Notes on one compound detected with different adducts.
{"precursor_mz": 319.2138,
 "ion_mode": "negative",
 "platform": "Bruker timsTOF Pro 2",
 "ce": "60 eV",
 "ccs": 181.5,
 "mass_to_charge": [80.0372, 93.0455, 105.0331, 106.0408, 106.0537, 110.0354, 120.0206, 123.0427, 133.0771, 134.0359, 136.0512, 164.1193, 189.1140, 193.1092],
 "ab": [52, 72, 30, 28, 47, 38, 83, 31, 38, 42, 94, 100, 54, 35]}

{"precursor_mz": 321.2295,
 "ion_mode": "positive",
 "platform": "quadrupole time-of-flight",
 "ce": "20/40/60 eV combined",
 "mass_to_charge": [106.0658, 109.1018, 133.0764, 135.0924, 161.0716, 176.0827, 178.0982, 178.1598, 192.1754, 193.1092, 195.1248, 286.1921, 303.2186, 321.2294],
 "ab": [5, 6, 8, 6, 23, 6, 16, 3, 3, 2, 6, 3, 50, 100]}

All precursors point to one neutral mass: 320.2211 from 319.2138 as [M-H]-; 320.2222 from 321.2295 as [M+H]+.
Which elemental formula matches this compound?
C17H28N4O2
Identify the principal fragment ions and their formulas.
from the [M-H]- precursor, 189.1140 C10H13N4-, 164.1193 C9H14N3-, 136.0512 C6H6N3O-, 120.0206 C5H2N3O-, 93.0455 C5H5N2-
Identify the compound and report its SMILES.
CC1CCC(O)(CN2CCCCC2c2[nH]ncc2C(N)=O)CC1
